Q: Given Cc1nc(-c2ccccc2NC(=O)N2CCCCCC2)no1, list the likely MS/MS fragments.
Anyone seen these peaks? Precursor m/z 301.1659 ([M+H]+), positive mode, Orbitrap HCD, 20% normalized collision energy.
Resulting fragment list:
55.0540:4 83.0852:5 98.0961:4 100.1118:6 126.0910:100 202.0609:3
